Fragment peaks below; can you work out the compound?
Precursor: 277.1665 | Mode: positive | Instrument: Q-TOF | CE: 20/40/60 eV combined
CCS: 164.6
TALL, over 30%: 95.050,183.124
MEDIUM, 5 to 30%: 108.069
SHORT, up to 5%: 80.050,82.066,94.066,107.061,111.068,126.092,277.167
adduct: [M+H]+
formula: C14H20N4O2
name: 4-[(3S,4S)-4-methoxy-1-[(5-methylfuran-2-yl)methyl]pyrrolidin-3-yl]-1-methyl-1H-1,2,3-triazole
smiles: COC1CN(Cc2ccc(C)o2)CC1c1cn(C)nn1
